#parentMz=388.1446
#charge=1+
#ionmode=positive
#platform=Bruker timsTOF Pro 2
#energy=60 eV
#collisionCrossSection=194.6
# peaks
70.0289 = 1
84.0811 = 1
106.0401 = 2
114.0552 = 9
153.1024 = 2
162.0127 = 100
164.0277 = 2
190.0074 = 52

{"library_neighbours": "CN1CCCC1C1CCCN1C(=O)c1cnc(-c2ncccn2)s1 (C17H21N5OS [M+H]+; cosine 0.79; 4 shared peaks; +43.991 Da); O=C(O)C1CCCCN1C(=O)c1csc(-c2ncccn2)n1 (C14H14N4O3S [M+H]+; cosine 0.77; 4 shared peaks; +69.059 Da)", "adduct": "[M+H]+", "candidate_formulas": "C18H21N5O3S (+2.1 ppm), C11H15F6N9 (+4.8 ppm), C18H21F4N3S (-4.9 ppm); 111 CHNOPSFCl formulas within 10 ppm", "formula": "C18H21N5O3S", "smiles": "O=C(C1CCCCN1C(=O)c1cnc(-c2ncccn2)s1)N1CCOCC1"}
